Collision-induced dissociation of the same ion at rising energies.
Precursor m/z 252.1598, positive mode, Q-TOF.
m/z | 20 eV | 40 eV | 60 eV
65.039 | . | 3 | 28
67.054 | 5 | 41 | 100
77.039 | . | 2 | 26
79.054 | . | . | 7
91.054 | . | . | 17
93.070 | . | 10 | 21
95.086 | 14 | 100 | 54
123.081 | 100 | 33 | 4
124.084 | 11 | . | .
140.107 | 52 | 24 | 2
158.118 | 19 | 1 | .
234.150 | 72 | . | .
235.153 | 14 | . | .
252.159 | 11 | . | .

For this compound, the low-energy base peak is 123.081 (C8H11O+) and the high-energy base peak is 67.054 (C5H7+).
{"adduct": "[M+H]+", "fragments": "234.150 C14H20NO2+; 158.118 C8H16NO2+; 140.107 C8H14NO+; 123.081 C8H11O+; 95.086 C7H11+; 93.070 C7H9+; 91.054 C7H7+; 77.039 C6H5+", "formula": "C14H21NO3", "smiles": "O=C(NC1CCCCCC1C(=O)O)C1CC=CC1"}
